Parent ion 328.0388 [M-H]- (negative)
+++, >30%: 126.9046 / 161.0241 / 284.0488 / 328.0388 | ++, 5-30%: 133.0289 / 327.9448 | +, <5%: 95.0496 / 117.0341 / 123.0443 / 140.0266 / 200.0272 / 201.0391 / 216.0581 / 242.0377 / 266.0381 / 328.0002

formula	C17H12ClNO4
groups	amide; phenol; benzene ring; aryl chloride
smiles	Cc1ccc(Cl)cc1NC(=O)c1cc2ccc(O)cc2oc1=O
instrument	Orbitrap ID-X
collision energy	merged NCE 20/45/60
